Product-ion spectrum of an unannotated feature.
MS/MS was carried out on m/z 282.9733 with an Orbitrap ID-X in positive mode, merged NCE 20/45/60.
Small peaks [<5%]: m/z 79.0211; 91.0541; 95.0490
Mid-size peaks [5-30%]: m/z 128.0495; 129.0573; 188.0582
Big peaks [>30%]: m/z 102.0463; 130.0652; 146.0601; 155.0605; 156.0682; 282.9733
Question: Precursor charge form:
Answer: [M+H]+
Question: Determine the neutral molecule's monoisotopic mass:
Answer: 281.9654
Question: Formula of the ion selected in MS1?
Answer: C10H8IN2+
Question: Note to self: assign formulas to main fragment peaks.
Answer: 156.0682 C10H8N2+, 155.0605 C10H7N2+
Question: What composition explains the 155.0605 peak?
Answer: C10H7N2+
Question: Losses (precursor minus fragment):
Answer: I (an iodine radical) to 156.0682, HI (hydrogen iodide) to 155.0605
Question: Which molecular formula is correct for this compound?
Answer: C10H7IN2
Question: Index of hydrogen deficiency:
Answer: 8
Question: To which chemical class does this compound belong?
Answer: Diazines / Pyrimidines and pyrimidine derivatives
Question: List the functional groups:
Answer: benzene ring, pyrimidine
Question: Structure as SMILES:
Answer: Ic1cc(-c2ccccc2)ncn1
Question: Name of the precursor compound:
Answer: 4-iodo-6-phenylpyrimidine
